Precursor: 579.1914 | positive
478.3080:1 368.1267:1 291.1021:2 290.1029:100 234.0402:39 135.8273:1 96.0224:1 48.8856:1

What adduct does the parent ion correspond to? [2M+H]+
neutral_monoisotopic_mass: 289.0926
Identify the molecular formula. C13H14F3NO3
Identify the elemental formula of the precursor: C26H29F6N2O6+
Sum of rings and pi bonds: 6
Structure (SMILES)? CCC(C)N(CC(=O)O)C(=O)c1ccc(F)c(F)c1F
Instrument: Bruker timsTOF Pro 2
Energy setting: 20 eV
Collision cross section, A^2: 214.2
